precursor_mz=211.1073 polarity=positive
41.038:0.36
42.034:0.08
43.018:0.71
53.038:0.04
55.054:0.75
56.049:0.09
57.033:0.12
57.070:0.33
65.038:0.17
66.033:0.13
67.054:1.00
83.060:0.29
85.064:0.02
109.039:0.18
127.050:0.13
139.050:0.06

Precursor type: [M+H]+. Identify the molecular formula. C10H14N2O3. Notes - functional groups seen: carboxylic acid, pyrazole. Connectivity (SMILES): Cc1c(C(=O)O)cnn1C1CCOCC1. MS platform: Orbitrap ID-X. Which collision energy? NCE 60%.
